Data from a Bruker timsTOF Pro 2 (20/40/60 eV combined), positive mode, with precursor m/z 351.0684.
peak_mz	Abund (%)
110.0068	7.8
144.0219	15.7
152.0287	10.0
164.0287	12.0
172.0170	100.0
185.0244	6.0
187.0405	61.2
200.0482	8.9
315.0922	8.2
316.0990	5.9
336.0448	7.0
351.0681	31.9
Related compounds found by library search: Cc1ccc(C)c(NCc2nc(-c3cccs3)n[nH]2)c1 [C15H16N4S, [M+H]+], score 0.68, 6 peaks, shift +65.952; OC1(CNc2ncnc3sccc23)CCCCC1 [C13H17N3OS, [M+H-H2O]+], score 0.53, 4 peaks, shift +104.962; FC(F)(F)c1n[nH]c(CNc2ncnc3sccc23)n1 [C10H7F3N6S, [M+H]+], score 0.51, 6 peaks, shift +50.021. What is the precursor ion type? [M+H]+. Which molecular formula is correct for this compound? C15H15ClN4O2S. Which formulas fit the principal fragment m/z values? 336.0448 C14H13ClN4O2S+; 316.0990 C15H16N4O2S+; 315.0922 C15H15N4O2S+. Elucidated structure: COc1cc(NCc2nc(-c3cccs3)n[nH]2)c(OC)cc1Cl. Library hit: 4-chloro-2,5-dimethoxy-N-{[3-(thiophen-2-yl)-1H-1,2,4-triazol-5-yl]methyl}aniline.
